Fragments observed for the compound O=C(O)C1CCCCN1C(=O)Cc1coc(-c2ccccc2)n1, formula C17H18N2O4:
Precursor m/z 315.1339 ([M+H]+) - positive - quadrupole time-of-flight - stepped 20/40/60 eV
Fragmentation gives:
mz: [269.1290,84.0810,103.0546,315.1344,130.0790,297.1239,158.0609,77.0389,186.0560,105.0339,110.0606]
intensity: [999,817,695,501,408,184,171,89,79,61,24]
CCS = 174.4
